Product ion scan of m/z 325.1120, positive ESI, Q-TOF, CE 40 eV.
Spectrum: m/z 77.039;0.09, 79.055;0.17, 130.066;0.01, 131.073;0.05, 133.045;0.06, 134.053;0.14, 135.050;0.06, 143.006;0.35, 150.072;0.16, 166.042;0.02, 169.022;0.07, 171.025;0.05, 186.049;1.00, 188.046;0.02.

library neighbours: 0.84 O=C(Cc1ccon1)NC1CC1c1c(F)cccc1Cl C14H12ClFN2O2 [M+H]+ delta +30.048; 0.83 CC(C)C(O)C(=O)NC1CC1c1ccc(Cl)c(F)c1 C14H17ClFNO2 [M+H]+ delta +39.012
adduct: [M+H]+
formula: C16H18ClFN2O2
smiles: O=C(NC1C=CC(CO)C1)NC1CC1c1c(F)cccc1Cl
